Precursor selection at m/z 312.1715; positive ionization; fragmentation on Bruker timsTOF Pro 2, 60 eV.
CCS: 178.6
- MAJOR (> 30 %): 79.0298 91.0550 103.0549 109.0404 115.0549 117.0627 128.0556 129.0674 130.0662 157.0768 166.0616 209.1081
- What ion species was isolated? [M+H]+
- Formula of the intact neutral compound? C18H21N3O2
- Major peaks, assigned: 209.1081 C14H13N2+, 166.0616 C7H8N3O2+, 157.0768 C10H9N2+, 115.0549 C9H7+, 109.0404 C5H5N2O+, 103.0549 C8H7+, 91.0550 C7H7+, 79.0298 C4H3N2+
- Rings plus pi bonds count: 10
- Groups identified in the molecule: ester; methoxy; benzene ring; piperidine
- Deduced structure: COC(=O)c1cnc(N2CCC(C)(c3ccccc3)CC2)cn1
- What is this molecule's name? methyl 5-(4-methyl-4-phenylpiperidin-1-yl)pyrazine-2-carboxylate
